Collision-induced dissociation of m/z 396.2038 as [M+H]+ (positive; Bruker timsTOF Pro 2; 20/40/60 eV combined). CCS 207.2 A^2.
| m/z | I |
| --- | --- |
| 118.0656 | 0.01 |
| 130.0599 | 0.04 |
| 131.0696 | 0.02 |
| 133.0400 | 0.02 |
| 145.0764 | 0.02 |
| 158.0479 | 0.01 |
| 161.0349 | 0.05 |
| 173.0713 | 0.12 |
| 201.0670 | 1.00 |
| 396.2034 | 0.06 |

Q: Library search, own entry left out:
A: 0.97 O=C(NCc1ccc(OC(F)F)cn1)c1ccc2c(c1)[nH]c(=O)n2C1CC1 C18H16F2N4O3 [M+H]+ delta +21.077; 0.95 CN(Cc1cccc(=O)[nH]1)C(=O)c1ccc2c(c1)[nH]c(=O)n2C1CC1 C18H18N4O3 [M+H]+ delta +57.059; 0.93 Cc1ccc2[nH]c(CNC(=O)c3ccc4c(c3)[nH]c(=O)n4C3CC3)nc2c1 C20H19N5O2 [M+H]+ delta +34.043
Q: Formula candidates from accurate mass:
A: C21H25N5O3 (+2.0 ppm), C13H26F5N5O3 (+2.4 ppm), C17H31ClFN3O4 (-5.5 ppm), C19H32F3NS2 (+9.4 ppm); 63 CHNOPSFCl formulas within 10 ppm
Q: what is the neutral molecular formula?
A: C21H25N5O3
Q: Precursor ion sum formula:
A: C21H26N5O3+
Q: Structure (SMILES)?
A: CC(C)c1nc(C2CCN(C(=O)c3ccc4c(c3)[nH]c(=O)n4C3CC3)CC2)no1
